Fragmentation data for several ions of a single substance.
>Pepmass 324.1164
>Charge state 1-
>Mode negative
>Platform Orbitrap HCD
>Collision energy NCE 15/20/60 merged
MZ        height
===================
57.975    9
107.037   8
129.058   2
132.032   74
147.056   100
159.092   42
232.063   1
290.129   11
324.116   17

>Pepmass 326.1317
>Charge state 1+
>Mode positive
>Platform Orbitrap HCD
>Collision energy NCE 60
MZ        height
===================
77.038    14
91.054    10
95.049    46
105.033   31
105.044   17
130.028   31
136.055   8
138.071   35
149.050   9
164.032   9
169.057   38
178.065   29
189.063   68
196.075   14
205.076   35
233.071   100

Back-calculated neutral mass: 325.1237 from 324.1164 as [M-H]-; 325.1244 from 326.1317 as [M+H]+.
{"formula": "C18H19N3OS", "fragments": "from the [M-H]- precursor, 159.092 C10H11N2-, 107.037 C6H5NO-, 57.975 CNS-", "smiles": "COc1ccc(NC(=S)NCCc2c[nH]c3ccccc23)cc1"}
